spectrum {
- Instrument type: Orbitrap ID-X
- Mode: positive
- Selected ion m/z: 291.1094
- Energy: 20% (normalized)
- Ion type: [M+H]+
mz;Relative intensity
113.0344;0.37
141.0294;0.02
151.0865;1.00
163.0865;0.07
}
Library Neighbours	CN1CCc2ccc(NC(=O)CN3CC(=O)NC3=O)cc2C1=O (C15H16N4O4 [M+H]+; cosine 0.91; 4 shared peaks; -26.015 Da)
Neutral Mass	290.1015
Formula	C13H14N4O4
Rdbe	9
Smiles	CC(=O)Nc1ccc(NC(=O)CN2CC(=O)NC2=O)cc1
